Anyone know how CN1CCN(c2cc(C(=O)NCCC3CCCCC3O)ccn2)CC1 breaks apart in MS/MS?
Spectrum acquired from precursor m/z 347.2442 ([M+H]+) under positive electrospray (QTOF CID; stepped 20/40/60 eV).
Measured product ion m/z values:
- high, over 30%: 290.187 [C16H24N3O2+],347.245 [C19H31N4O2+]
- mid, 5 to 30%: 119.061 [C7H7N2+],120.069 [C7H8N2+],147.056 [C8H7N2O+],149.071 [C8H9N2O+],164.082 [C8H10N3O+],176.082 [C9H10N3O+],204.113 [C11H14N3O+],272.176 [C16H22N3O+],316.201 [C18H26N3O2+],329.234 [C19H29N4O+]
- low, up to 5%: 92.050 [C6H6N+],134.084 [C8H10N2+],146.084 [C9H10N2+],165.081
Ion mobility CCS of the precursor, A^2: 195.4
